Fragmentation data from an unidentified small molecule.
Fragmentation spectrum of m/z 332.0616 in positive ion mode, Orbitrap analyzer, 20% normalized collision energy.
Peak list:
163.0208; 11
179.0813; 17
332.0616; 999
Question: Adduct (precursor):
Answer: [M+H]+
Question: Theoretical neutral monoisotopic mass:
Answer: 331.0546
Question: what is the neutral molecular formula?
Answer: C16H14ClN3OS
Question: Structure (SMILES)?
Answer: C1COCCN1c1ncnc2scc(-c3ccc(Cl)cc3)c12
